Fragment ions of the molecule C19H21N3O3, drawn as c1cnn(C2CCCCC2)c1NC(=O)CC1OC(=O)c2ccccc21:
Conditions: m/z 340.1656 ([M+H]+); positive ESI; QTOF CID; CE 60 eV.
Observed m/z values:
strong (>30%): 84.056 [C3H6N3+] 103.055 [C8H7+] 110.035 [C4H4N3O+] 131.050 [C9H7O+] 133.030 [C8H5O2+] 157.029 [C10H5O2+] 198.067 [C11H8N3O+]
medium (5-30%): 77.039 [C6H5+] 82.040 [C3H4N3+] 101.039 [C8H5+] 105.034 [C7H5O+] 129.034 [C9H5O+]
CCS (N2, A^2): 178.2
